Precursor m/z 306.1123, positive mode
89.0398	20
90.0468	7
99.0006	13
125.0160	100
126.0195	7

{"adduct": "[M+H]+", "formula": "C14H16ClN5O", "precursor_ion": "C14H17ClN5O+", "fragments": "125.0160 C7H6Cl+; 89.0398 C7H5+", "diagnostic_ions": "125.0160 = chlorobenzyl", "smiles": "O=C(NCC1CC1)Nc1ncn(Cc2ccc(Cl)cc2)n1", "instrument": "Bruker timsTOF Pro 2", "collision_energy": "60 eV", "ccs": "178.7"}
